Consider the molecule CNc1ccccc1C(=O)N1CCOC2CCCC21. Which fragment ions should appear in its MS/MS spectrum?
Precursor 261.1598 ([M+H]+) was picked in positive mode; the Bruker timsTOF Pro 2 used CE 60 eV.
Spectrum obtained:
intense [over 30%]	77.0384 [C6H5+]
moderate [5 to 30%]	79.0540 [C6H7+]; 89.0387 [C7H5+]; 91.0545 [C7H7+]; 106.0654 [C7H8N+]; 116.0498 [C8H6N+]; 134.0603 [C8H8NO+]
faint [up to 5%]	65.0381 [C5H5+]; 105.0343 [C7H5O+]; 132.0445 [C8H6NO+]
CCS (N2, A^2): 160.9
